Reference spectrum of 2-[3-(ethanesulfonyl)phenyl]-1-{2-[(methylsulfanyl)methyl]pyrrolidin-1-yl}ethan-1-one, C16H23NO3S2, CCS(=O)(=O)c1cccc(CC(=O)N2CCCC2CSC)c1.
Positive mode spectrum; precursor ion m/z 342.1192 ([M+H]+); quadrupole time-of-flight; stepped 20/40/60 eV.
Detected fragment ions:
strong (>30%): 294.1168 [C15H20NO3S+] 84.0814 [C5H10N+]
medium (5-30%): 183.0482 [C9H11O2S+] 342.1204 [C16H24NO3S2+] 240.0691 [C11H14NO3S+] 201.1153 [C13H15NO+] 155.0166 [C7H7O2S+]
weak (<5%): 132.0847 [C6H14NS+] 90.0465 [C7H6+] 266.0852 [C13H16NO3S+] 91.0544 [C7H7+]
